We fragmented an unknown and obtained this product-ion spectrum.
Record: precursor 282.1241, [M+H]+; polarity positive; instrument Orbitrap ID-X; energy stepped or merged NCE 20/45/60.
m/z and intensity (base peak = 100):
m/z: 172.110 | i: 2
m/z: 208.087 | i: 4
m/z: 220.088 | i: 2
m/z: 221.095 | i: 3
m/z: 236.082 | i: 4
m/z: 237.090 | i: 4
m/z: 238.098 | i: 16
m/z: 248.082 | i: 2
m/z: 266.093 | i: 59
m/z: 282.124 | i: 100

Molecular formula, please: C16H15N3O2. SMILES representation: COc1cc2ncnc(Nc3ccccc3)c2cc1OC.
